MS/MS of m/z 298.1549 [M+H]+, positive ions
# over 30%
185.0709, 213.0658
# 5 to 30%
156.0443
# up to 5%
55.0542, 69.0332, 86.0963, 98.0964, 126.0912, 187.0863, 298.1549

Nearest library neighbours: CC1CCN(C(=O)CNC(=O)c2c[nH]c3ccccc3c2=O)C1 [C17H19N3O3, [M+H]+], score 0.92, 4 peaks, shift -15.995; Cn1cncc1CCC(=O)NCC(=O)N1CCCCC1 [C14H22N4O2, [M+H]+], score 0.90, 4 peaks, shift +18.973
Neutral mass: 297.1477
Which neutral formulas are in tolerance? C17H19N3O2 (-0.3 ppm), C10H19N9S (-2.7 ppm), C12H19F4N3O (+4.0 ppm); 12 CHNOPSFCl formulas within 5 ppm
What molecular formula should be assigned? C17H19N3O2
Which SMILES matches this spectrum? CN(CC1CC1)C(=O)Cn1ccc(-c2ccccc2)nc1=O
MS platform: Orbitrap ID-X
CE: NCE 30
